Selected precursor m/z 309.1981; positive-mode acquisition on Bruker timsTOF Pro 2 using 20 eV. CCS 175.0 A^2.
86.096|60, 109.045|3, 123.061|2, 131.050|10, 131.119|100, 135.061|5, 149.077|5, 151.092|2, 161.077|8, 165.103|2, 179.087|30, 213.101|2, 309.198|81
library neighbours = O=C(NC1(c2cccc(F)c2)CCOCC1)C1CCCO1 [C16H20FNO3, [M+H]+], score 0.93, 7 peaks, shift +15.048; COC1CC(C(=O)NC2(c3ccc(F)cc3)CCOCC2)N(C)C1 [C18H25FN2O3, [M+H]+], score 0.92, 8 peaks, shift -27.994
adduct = [M+H]+
neutral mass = 308.1900
candidate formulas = C17H25FN2O2 (+2.7 ppm), C20H24N2O (+6.4 ppm), C15H33O2PS (-9.9 ppm); 16 CHNOPSFCl formulas within 10 ppm
formula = C17H25FN2O2
fragments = 179.087 C11H12FO+; 131.119 C6H15N2O+; 86.096 C5H12N+
smiles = N(CC)(CC)CC(=O)NC1(c2cccc(F)c2)CCOCC1
